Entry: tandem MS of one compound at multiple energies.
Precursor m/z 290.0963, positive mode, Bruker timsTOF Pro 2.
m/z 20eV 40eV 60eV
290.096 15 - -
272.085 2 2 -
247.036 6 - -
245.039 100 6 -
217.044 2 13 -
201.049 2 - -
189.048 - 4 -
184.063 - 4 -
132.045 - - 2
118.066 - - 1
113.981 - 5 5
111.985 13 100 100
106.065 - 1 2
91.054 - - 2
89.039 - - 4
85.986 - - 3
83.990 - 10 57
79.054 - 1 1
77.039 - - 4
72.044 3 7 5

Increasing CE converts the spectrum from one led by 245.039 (C12H9N2O2S+) to one led by 111.985 (C4H2NOS+).
Question: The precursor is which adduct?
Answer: [M+H]+
Question: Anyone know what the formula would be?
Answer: C14H15N3O2S
Question: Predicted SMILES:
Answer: O=C(Nc1ccc(C)c(C(=O)N(C)C)c1)c1cscn1
